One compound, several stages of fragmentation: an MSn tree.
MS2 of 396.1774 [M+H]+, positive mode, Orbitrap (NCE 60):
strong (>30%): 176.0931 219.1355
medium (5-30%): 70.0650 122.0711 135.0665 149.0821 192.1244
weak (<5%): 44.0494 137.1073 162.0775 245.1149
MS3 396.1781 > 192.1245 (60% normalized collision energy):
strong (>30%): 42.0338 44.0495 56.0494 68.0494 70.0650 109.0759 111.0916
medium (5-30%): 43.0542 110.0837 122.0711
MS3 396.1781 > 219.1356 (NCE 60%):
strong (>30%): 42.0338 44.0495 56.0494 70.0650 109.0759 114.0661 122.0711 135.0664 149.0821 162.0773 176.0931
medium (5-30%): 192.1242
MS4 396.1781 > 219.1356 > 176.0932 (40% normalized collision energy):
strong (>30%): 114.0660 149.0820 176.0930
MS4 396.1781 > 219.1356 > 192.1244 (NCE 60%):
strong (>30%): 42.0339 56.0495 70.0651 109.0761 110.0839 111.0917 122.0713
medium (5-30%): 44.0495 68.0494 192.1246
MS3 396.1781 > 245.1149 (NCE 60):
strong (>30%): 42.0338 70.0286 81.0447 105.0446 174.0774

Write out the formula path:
C19H22N7O3+ -(C10H8N2O3)-> C9H14N5+
C19H22N7O3+ -(C9H7NO3)-> C10H15N6+ -(C2H5N)-> C8H10N5+
C19H22N7O3+ -(C9H7NO3)-> C10H15N6+ -(CHN)-> C9H14N5+
C19H22N7O3+ -(C8H9NO2)-> C11H13N6O+
1. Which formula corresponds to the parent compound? C19H21N7O3
2. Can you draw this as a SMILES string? Cc1nnc2cc(N3CCN(C(=O)Nc4ccc5c(c4)OCCO5)CC3)cnn12
3. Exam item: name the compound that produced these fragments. N-(2,3-DIHYDRO-1,4-BENZODIOXIN-6-YL)-4-{3-METHYL-[1,2,4]TRIAZOLO[4,3-B]PYRIDAZIN-7-YL}PIPERAZINE-1-CARBOXAMIDE
